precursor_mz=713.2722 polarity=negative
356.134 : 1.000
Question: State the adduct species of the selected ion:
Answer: [2M-H]-
Question: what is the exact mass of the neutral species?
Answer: 357.1401
Question: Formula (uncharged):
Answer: C18H17F2N5O
Question: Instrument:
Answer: Bruker timsTOF Pro 2
Question: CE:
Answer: 40 eV
Question: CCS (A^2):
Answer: 261.2
